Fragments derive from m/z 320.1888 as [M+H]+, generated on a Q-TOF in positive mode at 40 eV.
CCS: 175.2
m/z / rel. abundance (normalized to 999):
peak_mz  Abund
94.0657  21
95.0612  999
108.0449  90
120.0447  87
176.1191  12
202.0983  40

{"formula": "C16H22FN5O", "smiles": "c1cc(C(=O)NCC2CC(F)CN2Cc2cnn(C)c2)c(C)[nH]1"}
